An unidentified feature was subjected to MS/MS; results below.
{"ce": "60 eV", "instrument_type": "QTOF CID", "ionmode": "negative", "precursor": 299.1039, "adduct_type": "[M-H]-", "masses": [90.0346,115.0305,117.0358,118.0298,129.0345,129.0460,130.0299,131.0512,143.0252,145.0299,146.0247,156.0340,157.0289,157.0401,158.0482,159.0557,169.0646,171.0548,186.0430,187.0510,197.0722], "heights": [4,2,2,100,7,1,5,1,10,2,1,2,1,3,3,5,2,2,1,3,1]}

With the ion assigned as [M-H]-, the free molecule has mass 299.1039 + 1.0073 = 300.1112.
At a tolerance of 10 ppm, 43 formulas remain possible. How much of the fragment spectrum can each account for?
C16H16N2O4 +0.6 ppm, 100%
C9H16N8O2S -1.7 ppm, 99%
C10H17N6O3P +4.0 ppm, 99%
C9H13FN8O3 +5.7 ppm, 99%
C14H13FN6O -7.7 ppm, 100%
Rather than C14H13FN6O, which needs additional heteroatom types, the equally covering C16H16N2O4 is selected (+0.6 ppm, RDBE 10).
Product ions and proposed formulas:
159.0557 C9H7N2O-, loss of C7H8O3
158.0482 C9H6N2O-, loss of C7H9O3
157.0401 C9H5N2O-, loss of C7H10O3
143.0252 C8H3N2O-, loss of C8H12O3
Solution: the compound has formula C16H16N2O4 and SMILES O=C(OCC1CCC1)c1cc(-c2ccc3c(c2)OCO3)n[nH]1.
